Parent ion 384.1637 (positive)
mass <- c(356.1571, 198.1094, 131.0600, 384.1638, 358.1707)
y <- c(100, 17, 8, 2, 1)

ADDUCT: [M+H]+
FORMULA: C20H19F2N5O
PRECURSOR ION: C20H20F2N5O+
FRAGMENTS: 198.1094 C11H14F2N+
SMILES: O=C(Cc1ccc(-n2cnnn2)cc1)N1CCC(c2cccc(F)c2F)CC1
INSTRUMENT: Bruker timsTOF Pro 2
COLLISION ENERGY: 20 eV
CCS: 200.1
